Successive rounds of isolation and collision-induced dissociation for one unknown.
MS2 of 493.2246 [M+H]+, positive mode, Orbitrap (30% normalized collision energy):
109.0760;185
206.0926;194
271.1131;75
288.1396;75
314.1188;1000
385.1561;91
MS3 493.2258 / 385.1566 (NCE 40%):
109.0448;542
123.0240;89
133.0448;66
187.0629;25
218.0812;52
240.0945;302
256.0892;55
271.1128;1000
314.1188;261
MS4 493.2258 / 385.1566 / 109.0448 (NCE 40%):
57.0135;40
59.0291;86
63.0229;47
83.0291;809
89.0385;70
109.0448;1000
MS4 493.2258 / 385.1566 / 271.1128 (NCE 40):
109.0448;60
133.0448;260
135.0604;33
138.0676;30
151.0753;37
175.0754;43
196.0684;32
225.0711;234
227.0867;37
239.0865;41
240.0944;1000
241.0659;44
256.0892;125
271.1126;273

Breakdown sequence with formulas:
C27H30FN4O4+, minus C6H8N2 gives C21H22FN2O4+, minus C14H16N2O4 gives C7H6F+
C27H30FN4O4+, minus C6H8N2 gives C21H22FN2O4+, minus C4H6N2O2 gives C17H16FO2+
Neutral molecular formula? C27H29FN4O4. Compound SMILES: COc1cc2c(cc1OC)C(c1ccc(F)cc1)N(C(=O)NC(C)C(=O)NCc1ccccn1)CC2.
